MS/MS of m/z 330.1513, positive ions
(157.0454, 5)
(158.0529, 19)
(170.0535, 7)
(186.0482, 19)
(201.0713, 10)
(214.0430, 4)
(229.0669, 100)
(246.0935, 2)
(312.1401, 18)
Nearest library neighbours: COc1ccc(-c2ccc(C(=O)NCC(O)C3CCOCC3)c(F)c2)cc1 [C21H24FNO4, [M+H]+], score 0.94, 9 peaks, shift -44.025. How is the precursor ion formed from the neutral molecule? [M+H]+. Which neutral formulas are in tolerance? C17H17F2N5 (-3.6 ppm), C19H20FNO3 (+4.0 ppm), C17H22F3NS (+4.6 ppm), C15H19N7S (+5.3 ppm), C14H18F3N5O (-7.1 ppm); 42 CHNOPSFCl formulas within 10 ppm. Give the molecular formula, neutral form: C19H20FNO3. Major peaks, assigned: 312.1401 C19H19FNO2+, 229.0669 C14H10FO2+, 201.0713 C13H10FO+, 186.0482 C12H7FO+, 158.0529 C11H7F+. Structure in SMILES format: COc1ccc(-c2ccc(C(=O)NCC3(CO)CC3)c(F)c2)cc1. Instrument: Bruker timsTOF Pro 2. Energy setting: 20/40/60 eV combined. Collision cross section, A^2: 268.3.
